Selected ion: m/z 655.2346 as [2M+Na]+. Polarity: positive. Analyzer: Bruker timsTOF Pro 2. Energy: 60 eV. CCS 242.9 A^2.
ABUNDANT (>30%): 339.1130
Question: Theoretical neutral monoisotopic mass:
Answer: 316.1223
Question: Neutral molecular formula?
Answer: C17H17FN2O3
Question: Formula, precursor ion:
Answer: C34H34F2N4NaO6+
